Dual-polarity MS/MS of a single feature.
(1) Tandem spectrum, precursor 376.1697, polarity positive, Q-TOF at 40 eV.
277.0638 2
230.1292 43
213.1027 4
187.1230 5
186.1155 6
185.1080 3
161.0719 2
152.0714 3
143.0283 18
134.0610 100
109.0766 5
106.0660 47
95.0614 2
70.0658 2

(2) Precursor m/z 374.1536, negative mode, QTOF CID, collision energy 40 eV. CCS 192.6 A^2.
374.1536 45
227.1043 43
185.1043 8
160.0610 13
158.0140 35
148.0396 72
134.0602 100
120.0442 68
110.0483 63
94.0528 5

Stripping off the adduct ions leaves 375.1624 from 376.1697 as [M+H]+, 375.1609 from 374.1536 as [M-H]-.
{"formula": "C19H25N3O3S", "fragments": "from the [M+H]+ precursor, 143.0283 C5H7N2OS+; 134.0610 C8H8NO+; 109.0766 C6H9N2+; 106.0660 C7H8N+", "smiles": "Cc1nc(S(=O)(=O)Cc2ccc(C(N)=O)cc2)n(C2CCCCC2)c1C"}
